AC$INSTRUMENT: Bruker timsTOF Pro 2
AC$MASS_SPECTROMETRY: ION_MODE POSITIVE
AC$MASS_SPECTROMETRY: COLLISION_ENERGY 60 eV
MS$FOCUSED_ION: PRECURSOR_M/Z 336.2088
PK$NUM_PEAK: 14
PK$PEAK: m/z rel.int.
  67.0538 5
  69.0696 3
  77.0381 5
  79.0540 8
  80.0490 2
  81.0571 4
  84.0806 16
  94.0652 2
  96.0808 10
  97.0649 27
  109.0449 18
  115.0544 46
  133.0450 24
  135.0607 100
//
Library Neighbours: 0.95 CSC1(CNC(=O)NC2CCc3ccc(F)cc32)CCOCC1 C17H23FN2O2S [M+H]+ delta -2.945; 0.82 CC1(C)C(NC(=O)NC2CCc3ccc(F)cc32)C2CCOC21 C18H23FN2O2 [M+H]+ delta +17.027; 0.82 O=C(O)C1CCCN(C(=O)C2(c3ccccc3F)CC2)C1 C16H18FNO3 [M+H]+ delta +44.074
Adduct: [M+H]+
Formula: C18H26FN3O2
Precursor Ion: C18H27FN3O2+
Fragments: 135.0607 C9H8F+, 133.0450 C9H6F+, 115.0544 C9H7+, 109.0449 C7H6F+, 97.0649 C6H9O+, 96.0808 C6H10N+, 84.0806 C5H10N+, 79.0540 C6H7+
Rdbe: 7
Groups: tertiary amine; urea; benzene ring; aryl fluoride
Smiles: CN(C)C1(CNC(=O)NC2CCc3ccc(F)cc32)CCOCC1
